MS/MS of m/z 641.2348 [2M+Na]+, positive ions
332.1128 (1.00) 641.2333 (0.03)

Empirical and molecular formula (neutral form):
C16H15N5O2
MS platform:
Bruker timsTOF Pro 2
Energy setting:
20 eV
CCS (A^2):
262.4
